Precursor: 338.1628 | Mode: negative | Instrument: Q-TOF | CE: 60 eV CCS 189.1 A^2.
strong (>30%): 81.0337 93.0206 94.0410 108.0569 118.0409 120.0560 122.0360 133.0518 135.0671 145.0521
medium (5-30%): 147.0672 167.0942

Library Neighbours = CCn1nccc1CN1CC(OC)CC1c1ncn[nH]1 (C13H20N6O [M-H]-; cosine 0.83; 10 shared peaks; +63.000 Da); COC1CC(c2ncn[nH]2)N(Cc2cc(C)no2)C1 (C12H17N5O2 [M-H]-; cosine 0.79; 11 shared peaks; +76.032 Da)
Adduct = [M-H]-
Candidate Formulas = C18H21N5O2 (+1.6 ppm), C10H22F5N5O2 (+2.1 ppm), C10H26ClN9S (-5.8 ppm); 33 CHNOPSFCl formulas within 10 ppm
Formula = C18H21N5O2
Fragments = 145.0521 C7H5N4-; 135.0671 C6H7N4-; 133.0518 C6H5N4-; 122.0360 C5H4N3O-; 94.0410 C4H4N3-
Smiles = COC1CC(c2ncn[nH]2)N(Cc2cc(-c3ccc(C)cc3)no2)C1
